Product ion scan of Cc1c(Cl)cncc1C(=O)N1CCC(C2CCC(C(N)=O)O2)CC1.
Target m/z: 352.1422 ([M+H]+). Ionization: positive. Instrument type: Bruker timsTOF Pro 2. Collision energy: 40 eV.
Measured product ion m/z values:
{"ions": {"119.0866": [0.02, "C9H11+"], "126.0114": [0.31, "C6H5ClN+"], "152.1076": [0.03, "C9H14NO+"], "154.0063": [1.00, "C7H5ClNO+"], "154.1238": [0.05, "C9H16NO+"], "181.1346": [0.03, "C10H17N2O+"], "183.0333": [0.04, "C8H8ClN2O+"], "199.1450": [0.06, "C10H19N2O2+"], "307.1224": [0.13, "C16H20ClN2O2+"], "352.1436": [0.03, "C17H23ClN3O3+"]}}
